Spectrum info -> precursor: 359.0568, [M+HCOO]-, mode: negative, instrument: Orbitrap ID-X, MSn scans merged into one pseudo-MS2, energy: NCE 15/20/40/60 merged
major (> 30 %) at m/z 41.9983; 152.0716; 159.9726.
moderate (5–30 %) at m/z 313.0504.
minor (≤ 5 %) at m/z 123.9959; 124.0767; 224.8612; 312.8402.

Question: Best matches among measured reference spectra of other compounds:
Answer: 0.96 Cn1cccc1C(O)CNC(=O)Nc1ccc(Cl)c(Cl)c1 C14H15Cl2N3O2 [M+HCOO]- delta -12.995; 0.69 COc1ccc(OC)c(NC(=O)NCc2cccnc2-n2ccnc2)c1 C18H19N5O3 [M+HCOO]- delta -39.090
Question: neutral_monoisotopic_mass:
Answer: 314.0589
Question: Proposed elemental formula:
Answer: C14H16Cl2N2O2
Question: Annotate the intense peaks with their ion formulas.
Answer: 313.0504 C14H15Cl2N2O2-, 159.9726 C6H4Cl2N-, 152.0716 C8H10NO2-, 41.9983 CNO-
Question: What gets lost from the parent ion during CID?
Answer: CH2O2 (formic acid from the adduct) to 313.0504
Question: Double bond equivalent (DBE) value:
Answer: 7
Question: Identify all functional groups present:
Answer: amide, benzene ring, aryl chloride
Question: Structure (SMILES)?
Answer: NC(=O)C1CCCCC1C(=O)Nc1ccc(Cl)c(Cl)c1
Question: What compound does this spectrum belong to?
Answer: Lu AF21934
